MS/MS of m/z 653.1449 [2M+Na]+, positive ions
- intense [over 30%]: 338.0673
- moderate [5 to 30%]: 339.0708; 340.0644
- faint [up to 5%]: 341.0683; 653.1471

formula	C16H14ClN3O2
precursor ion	C32H28Cl2N6NaO4+
instrument	Bruker timsTOF Pro 2
collision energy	20 eV
ccs	236.1
